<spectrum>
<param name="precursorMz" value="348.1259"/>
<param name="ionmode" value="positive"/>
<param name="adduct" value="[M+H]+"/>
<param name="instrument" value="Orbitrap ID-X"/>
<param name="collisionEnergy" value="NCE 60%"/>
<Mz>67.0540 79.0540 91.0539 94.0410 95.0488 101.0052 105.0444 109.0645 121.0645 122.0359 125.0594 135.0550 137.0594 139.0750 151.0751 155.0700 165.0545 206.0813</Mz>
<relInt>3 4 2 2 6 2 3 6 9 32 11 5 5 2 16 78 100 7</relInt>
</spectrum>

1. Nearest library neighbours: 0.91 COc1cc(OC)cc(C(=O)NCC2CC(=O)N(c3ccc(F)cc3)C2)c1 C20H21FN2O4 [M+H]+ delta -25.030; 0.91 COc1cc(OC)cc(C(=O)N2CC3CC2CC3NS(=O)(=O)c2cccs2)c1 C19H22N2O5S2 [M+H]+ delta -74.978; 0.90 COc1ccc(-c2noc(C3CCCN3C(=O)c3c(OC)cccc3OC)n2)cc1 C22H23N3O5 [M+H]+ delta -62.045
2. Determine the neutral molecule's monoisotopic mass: 347.1191
3. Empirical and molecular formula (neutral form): C18H21NO4S
4. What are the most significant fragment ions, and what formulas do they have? 165.0545 C9H9O3+; 125.0594 C7H9O2+; 122.0359 C7H6O2+
5. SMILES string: COc1cc(OC)cc(C(=O)N2CCC(Oc3ccsc3)CC2)c1
